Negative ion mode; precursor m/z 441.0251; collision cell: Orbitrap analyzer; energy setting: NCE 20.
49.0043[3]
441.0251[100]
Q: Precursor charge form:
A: [M-H]-
Q: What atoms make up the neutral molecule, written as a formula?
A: C17H18N2O6S3
Q: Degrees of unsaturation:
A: 10
